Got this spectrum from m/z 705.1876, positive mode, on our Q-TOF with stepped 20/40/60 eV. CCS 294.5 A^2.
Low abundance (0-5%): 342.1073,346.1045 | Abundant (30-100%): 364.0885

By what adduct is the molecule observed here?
[2M+Na]+
What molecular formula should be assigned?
C15H14F3N3O3
